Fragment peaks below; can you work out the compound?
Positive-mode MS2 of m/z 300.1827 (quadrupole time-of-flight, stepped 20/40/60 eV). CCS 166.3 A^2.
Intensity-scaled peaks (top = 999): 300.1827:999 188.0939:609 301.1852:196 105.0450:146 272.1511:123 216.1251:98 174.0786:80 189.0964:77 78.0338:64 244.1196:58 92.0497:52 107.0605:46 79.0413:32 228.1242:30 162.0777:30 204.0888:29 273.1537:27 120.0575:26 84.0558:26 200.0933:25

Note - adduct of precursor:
[M+H]+
Elemental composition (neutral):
C16H21N5O
What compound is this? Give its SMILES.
CCn1c(-c2ccccn2)nnc1N1CCOCC2(CC2)C1
